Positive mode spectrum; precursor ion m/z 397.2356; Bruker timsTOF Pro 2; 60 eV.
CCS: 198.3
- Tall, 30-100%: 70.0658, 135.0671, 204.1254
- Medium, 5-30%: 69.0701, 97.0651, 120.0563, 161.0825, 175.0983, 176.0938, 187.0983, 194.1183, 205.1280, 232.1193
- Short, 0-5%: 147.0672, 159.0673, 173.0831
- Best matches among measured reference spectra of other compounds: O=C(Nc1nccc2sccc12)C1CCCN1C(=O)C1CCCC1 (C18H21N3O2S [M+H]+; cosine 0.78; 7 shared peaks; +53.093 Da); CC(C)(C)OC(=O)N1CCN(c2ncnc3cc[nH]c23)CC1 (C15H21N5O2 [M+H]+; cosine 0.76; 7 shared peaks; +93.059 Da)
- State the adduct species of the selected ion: [M+H]+
- Neutral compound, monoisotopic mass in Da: 396.2274
- Identify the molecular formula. C21H28N6O2
- Which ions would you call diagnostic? 70.0658 = pyrrolinium (proline/pyrrolidine immonium)
- Ring/double-bond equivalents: 11
- Structure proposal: O=C(C1CCCN1C(=O)C1CCCC1)N1CCC(Nc2ccc3nccn3n2)C1
- Name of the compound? 1-(1-cyclopentanecarbonylpyrrolidine-2-carbonyl)-N-{imidazo[1,2-b]pyridazin-6-yl}pyrrolidin-3-amine
